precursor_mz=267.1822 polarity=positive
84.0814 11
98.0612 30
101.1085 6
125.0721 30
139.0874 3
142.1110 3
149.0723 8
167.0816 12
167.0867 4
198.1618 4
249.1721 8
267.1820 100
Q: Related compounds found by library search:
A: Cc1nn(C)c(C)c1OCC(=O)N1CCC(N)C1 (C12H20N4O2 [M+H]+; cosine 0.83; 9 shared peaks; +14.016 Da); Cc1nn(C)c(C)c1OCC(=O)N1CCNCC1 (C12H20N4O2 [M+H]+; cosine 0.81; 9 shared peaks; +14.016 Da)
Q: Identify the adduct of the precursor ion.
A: [M+H]+
Q: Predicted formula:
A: C13H22N4O2
Q: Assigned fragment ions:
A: 167.0816 C8H11N2O2+; 149.0723 C8H9N2O+; 125.0721 C6H9N2O+; 98.0612 C5H8NO+; 84.0814 C5H10N+
Q: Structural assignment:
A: O(CC(=O)N1CCCC(N)C1)c1c(C)nn(C)c1C
Q: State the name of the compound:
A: 1-(3-aminopiperidin-1-yl)-2-[(1,3,5-trimethyl-1H-pyrazol-4-yl)oxy]ethan-1-one
Q: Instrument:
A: Bruker timsTOF Pro 2
Q: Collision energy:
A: 20 eV
Q: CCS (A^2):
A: 163.5
